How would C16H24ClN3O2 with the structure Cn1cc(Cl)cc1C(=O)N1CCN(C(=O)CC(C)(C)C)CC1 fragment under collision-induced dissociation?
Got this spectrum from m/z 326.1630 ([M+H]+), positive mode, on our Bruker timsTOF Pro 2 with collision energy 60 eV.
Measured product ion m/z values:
strong (>30%): 114.011 142.006
medium (5-30%): 78.034 79.042 87.000
